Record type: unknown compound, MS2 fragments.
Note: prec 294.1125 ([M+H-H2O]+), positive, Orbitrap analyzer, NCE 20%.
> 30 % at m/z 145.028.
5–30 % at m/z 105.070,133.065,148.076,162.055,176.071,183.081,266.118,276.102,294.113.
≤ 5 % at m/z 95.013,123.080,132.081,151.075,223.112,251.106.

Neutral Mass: 311.1158
Precursor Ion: C18H16NO3+
Fragments: 266.118 C17H16NO2+; 145.028 C9H5O2+; 133.065 C9H9O+
Neutral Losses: CO (carbon monoxide) to 266.118
Formula: C18H17NO4
Rdbe: 11
Groups: amide, alcohol, benzene ring, furan
Smiles: C(NC(=O)c1cc2ccccc2o1)C(O)(c1ccco1)C1CC1
